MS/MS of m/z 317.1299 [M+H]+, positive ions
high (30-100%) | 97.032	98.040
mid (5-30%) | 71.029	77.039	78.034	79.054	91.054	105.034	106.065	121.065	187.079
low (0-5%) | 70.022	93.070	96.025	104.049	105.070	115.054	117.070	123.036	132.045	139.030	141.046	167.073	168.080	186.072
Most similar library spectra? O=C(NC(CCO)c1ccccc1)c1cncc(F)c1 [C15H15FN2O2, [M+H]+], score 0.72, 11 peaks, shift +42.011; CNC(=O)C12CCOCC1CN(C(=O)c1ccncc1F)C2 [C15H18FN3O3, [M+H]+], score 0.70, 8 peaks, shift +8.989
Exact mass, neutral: 316.1223
MolecularFormula: C17H17FN2O3
Formula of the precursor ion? C17H18FN2O3+
Peak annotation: 106.065 C7H8N+, 98.040 C5H5FN+, 97.032 C5H4FN+, 91.054 C7H7+, 77.039 C6H5+
What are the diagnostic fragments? 91.054 = benzyl/tropylium; 77.039 = phenyl
Annotated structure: COC(=O)C(C)C(NC(=O)c1ccncc1F)c1ccccc1
Compound: methyl 3-[(3-fluoropyridin-4-yl)formamido]-2-methyl-3-phenylpropanoate
Instrument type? Bruker timsTOF Pro 2
CE: 60 eV
CCS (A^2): 179.2
